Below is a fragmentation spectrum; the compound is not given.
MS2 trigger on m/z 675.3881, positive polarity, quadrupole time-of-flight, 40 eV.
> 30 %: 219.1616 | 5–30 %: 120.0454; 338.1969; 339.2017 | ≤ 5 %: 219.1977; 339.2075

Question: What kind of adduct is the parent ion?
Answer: [2M+H]+
Question: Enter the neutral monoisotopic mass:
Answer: 337.1903
Question: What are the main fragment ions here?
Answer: 338.1969 C19H24N5O+, 219.1616 C12H19N4+, 120.0454 C7H6NO+
Question: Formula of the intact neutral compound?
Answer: C19H23N5O
Question: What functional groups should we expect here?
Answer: amide, pyridine, pyrrolidine
Question: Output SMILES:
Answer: O=C(Cc1ccncc1)N1CC(c2nc(C3CC3)n[nH]2)C(C2CC2)C1
